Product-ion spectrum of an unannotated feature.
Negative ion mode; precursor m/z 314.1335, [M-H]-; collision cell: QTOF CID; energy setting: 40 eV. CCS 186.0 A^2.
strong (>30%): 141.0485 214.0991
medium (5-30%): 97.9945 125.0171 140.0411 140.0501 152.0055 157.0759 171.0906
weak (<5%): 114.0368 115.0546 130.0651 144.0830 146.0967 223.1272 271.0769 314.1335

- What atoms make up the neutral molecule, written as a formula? C17H21N3OS
- Tentative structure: CC(C)c1cnc(NC(=O)N(C)C2CCc3ccccc32)s1
